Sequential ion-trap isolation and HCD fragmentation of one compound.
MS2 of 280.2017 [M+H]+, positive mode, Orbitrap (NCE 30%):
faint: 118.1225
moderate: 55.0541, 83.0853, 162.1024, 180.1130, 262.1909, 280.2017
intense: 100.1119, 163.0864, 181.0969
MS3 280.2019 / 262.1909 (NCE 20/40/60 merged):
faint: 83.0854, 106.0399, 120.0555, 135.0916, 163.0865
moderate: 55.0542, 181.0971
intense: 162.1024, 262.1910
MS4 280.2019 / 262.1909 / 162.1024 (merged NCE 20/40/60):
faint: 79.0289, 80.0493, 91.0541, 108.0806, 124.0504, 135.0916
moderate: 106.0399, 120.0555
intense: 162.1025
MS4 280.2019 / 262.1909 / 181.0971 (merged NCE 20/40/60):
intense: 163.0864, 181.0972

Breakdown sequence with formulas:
C15H26N3O2+, minus H2O gives C15H24N3O+, minus C6H12O gives C9H12N3+
Formula:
C15H25N3O2
In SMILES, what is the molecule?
CCC(C)C(CO)NC(=O)c1n[nH]c2c1CCCCC2
